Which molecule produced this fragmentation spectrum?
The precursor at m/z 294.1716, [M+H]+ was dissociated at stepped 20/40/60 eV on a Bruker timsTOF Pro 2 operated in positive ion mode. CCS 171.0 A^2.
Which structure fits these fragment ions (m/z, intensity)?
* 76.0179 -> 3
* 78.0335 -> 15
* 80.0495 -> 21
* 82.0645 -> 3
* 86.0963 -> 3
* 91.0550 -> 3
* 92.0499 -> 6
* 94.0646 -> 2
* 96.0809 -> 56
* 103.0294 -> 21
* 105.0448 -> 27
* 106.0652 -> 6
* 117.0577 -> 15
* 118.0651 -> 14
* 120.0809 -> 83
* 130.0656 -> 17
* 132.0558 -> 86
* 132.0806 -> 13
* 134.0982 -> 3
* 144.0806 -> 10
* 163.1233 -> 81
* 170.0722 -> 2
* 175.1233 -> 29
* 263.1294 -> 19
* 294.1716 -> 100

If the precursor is [M+H]+, then M = 294.1716 - 1.0073 = 293.1643 Da.
Got 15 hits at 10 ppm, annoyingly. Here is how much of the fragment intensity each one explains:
C17H19N5 +0.9 ppm, 99%
C14H20FN5O -3.0 ppm, 99%
C16H24ClN3 -5.3 ppm, 95%
C16H23NO4 +5.5 ppm, 53%
Rather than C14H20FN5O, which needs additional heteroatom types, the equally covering C17H19N5 is selected (+0.9 ppm, RDBE 11).
Explaining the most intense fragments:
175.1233 C11H15N2+, loss of C6H5N3
163.1233 C10H15N2+, loss of C7H5N3
132.0558 C7H6N3+, loss of C10H14N2
120.0809 C8H10N+, loss of C9H10N4
105.0448 C6H5N2+, loss of C11H15N3
103.0294 C6H3N2+, loss of C11H17N3
96.0809 C6H10N+, loss of C11H10N4
In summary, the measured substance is CN1CCC(CNc2ncccc2C#N)C1c1cccnc1, of composition C17H19N5.
